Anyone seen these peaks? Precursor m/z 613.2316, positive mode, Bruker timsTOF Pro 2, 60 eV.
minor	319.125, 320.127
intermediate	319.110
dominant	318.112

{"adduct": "[2M+Na]+", "formula": "C18H17NO3"}
